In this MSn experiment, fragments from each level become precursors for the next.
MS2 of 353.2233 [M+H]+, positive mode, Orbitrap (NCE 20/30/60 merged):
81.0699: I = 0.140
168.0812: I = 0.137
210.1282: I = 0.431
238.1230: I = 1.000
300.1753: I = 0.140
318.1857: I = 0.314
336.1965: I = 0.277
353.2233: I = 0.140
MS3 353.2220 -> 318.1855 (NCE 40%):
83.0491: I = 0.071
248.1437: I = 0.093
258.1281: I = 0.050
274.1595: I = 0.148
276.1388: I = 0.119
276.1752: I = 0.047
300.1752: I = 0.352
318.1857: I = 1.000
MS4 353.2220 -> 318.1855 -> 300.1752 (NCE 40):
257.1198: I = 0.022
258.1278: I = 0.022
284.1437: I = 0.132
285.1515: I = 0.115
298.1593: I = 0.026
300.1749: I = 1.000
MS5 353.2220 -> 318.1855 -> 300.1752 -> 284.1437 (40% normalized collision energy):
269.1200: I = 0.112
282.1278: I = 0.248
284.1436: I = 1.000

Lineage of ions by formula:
C22H29N2O2+ -(H5NO)-> C22H24NO+ -(H2O)-> C22H22N+ -(CH4)-> C21H18N+
Molecular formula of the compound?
C22H28N2O2
Annotated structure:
CC(C)c1ccc(-c2ccc(NC3CCC(O)CC3)c(C(N)=O)c2)cc1
Which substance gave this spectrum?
Grp94 Inhibitor-1
